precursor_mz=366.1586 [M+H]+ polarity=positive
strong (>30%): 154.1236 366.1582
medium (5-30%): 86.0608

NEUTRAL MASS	365.1506
FORMULA	C18H24ClN3O3
SMILES	CNC(=O)c1cc(NC(=O)C2COCCN2CC2CCC2)ccc1Cl
INSTRUMENT	Bruker timsTOF Pro 2
COLLISION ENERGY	20 eV
CCS	186.6
